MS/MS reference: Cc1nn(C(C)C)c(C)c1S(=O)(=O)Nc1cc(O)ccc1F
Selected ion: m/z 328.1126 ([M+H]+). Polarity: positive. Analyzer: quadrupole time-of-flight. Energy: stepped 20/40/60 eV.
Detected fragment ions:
>30%: 328.1130, 286.0660, 127.0431, 96.0687, 159.0227
5-30%: 95.0609, 138.1156, 98.0405, 99.0245, 126.0356, 99.0482
<5%: 123.0922, 111.0558
Collision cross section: 171.2
